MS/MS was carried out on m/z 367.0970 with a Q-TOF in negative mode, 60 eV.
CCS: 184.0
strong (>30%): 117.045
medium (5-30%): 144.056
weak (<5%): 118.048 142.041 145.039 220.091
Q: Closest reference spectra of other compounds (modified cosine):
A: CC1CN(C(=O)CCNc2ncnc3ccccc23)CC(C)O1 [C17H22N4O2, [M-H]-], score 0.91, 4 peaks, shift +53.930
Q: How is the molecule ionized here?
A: [M-H]-
Q: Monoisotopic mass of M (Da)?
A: 368.1040
Q: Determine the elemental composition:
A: C19H17ClN4O2
Q: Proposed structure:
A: c1ccc2[nH]c(CNC(=O)c3cc(N4CCCC4=O)ccc3Cl)nc2c1
